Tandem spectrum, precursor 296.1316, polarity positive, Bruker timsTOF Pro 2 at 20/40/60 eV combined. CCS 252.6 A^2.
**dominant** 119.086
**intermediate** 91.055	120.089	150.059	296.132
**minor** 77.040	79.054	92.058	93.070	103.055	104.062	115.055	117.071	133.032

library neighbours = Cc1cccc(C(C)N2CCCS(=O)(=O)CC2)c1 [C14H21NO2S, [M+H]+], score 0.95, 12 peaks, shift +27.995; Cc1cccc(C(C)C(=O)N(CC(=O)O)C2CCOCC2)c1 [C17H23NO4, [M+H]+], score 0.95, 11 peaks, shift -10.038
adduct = [M+H]+
neutral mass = 295.1242
formula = C15H21NO3S
precursor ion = C15H22NO3S+
fragments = 150.059 C5H12NO2S+, 119.086 C9H11+, 117.071 C9H9+, 103.055 C8H7+, 91.055 C7H7+
groups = amide, sulfone, benzene ring
smiles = Cc1ccc(C)c(CC(=O)NC2CCCS(=O)(=O)C2)c1
